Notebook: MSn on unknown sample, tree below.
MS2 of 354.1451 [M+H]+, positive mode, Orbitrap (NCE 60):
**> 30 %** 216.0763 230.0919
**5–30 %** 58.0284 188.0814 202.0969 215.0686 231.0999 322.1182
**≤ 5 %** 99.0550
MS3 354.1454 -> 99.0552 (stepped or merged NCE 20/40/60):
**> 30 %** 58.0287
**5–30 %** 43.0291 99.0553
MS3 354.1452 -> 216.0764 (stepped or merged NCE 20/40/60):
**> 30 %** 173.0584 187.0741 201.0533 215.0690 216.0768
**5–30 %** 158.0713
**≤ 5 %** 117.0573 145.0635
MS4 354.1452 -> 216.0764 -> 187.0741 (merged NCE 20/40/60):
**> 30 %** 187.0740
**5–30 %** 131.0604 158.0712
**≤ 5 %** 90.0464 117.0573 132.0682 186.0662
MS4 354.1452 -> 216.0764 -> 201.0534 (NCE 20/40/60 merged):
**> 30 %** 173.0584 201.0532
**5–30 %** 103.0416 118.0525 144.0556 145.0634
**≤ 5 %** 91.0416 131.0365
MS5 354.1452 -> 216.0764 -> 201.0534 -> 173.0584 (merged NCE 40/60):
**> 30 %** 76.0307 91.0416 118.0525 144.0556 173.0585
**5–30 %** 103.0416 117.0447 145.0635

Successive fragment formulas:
C19H20N3O4+ -(C8H10O2)-> C11H10N3O2+ -(CHO)-> C10H9N3O+
C19H20N3O4+ -(C8H10O2)-> C11H10N3O2+ -(CH3)-> C10H7N3O2+ -(CO)-> C9H7N3O+
Which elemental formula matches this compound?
C19H19N3O4
Which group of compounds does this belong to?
Pyrimidines and pyrimidine derivatives
What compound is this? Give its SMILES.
COc1cccc(Oc2c(C)nc(N)nc2-c2ccc(OC)cc2O)c1
